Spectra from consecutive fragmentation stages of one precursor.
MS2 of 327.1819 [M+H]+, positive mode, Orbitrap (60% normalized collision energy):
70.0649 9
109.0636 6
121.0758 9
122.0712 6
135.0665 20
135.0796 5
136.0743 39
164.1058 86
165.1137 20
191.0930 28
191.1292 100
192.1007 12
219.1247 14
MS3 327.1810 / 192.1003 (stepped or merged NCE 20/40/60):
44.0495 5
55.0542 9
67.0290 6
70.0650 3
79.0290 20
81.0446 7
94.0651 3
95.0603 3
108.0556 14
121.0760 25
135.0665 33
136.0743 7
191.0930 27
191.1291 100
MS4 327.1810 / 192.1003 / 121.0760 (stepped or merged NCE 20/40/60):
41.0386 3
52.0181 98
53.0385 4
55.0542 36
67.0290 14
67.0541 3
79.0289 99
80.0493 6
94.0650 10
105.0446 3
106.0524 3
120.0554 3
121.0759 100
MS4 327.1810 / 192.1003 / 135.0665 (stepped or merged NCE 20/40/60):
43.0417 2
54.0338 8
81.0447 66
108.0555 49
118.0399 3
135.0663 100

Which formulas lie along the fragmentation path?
C18H23N4O2+, minus C9H11O gives C9H12N4O+, minus C3H5O gives C6H7N4+
Q: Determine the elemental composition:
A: C18H22N4O2
Q: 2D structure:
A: Cc1cccc(OC(C)C(=O)Nc2cc(N3CCCC3)ncn2)c1
